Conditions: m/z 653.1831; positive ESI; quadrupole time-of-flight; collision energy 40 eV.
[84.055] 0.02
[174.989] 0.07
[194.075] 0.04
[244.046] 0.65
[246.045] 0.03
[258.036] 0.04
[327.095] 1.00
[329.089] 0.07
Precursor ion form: [2M+H]+. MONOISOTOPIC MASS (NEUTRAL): 326.0871. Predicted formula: C13H18N4O2S2. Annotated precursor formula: C26H37N8O4S4+. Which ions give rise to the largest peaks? 244.046 C10H14NO2S2+; 174.989 C6H7O2S2+. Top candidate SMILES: Cc1cc(C)c(S(=O)(=O)N2CCCC2c2nncn2C)s1.
